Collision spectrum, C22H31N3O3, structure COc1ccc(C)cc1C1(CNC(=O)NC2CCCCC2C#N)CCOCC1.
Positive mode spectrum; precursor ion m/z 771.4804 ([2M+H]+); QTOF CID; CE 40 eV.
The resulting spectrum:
peak 386.245 1.00
peak 264.171 0.20
peak 262.144 0.09
peak 236.165 0.05
peak 234.160 0.02
peak 219.138 0.11
peak 201.128 0.06
peak 189.127 0.02
peak 168.114 0.11
peak 149.060 0.03
peak 125.108 1.00
CCS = 279.9
